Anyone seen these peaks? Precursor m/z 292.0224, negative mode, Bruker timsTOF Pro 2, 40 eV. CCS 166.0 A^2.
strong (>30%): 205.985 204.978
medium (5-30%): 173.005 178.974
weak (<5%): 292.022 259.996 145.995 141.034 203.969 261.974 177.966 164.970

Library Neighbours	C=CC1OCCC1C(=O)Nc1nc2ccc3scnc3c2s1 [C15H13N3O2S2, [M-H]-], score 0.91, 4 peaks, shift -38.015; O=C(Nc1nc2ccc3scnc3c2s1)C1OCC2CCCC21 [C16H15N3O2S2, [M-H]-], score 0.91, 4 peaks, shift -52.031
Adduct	[M-H]-
Formula	C12H11N3O2S2
Fragments	259.996 C11H6N3OS2-, 205.985 C8H4N3S2-
Groups	amide, methoxy, benzene ring, thiazole
Smiles	COC(C)C(=O)Nc1nc2ccc3scnc3c2s1
